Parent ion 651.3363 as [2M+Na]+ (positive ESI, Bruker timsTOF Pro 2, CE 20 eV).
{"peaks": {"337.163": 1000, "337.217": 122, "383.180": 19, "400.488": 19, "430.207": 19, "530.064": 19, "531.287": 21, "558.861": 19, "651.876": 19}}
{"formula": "C17H22N4O2", "fragments": "337.163 C17H22N4NaO2+", "rdbe": "9"}
